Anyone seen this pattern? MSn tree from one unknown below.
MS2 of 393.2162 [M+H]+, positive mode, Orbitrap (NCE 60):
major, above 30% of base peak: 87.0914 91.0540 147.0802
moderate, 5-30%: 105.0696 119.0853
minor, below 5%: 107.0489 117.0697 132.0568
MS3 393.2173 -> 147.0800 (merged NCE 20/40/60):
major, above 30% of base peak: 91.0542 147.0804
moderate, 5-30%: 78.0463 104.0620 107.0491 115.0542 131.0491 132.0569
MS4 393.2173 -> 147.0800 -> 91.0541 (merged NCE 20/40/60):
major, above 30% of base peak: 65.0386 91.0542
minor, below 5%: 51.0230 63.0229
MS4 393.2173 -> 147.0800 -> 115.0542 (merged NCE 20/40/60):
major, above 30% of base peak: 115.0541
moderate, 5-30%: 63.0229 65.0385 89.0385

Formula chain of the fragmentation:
C24H29N2O3+ -(C14H18N2O2)-> C10H11O+ -(C3H4O)-> C7H7+
C24H29N2O3+ -(C14H18N2O2)-> C10H11O+ -(CH4O)-> C9H7+
Elemental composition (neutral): C24H28N2O3
What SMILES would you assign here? COc1cccc2c1C(C(=O)N1CCN(C(=O)Cc3ccccc3C)CC1)CC2
